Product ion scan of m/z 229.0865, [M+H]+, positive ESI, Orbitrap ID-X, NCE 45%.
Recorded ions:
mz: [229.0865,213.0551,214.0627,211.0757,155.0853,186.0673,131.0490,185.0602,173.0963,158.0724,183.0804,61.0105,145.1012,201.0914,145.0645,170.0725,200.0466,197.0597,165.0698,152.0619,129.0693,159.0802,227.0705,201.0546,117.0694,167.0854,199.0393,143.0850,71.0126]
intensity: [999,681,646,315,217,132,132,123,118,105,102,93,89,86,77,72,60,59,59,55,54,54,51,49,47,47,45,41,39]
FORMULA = C14H12O3
PRECURSOR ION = C14H13O3+
FRAGMENTS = 214.0627 C13H10O3+; 213.0551 C13H9O3+; 211.0757 C14H11O2+; 186.0673 C12H10O2+; 185.0602 C12H9O2+; 183.0804 C13H11O+; 158.0724 C11H10O+; 155.0853 C12H11+
GROUPS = benzene ring
SMILES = CC1(C)C=Cc2cc3ccc(=O)oc3cc2O1
NAME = Xanthyletin
MAIN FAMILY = Rutaceae
